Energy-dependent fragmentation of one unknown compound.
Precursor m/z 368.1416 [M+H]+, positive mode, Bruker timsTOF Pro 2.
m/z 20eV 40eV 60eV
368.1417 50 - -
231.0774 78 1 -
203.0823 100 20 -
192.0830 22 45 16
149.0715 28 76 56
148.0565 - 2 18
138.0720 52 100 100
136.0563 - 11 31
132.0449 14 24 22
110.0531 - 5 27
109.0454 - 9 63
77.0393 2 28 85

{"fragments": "231.0774 C12H11N2O3+; 192.0830 C11H11FNO+; 148.0565 C9H7FN+; 138.0720 C8H9FN+; 136.0563 C8H7FN+; 132.0449 C8H6NO+; 110.0531 C7H7F+; 109.0454 C7H6F+", "formula": "C20H18FN3O3", "smiles": "Cc1cc(N2CC(c3nc(COc4ccccc4)no3)CC2=O)ccc1F", "name": "1-(4-fluoro-3-methylphenyl)-4-[3-(phenoxymethyl)-1,2,4-oxadiazol-5-yl]pyrrolidin-2-one"}
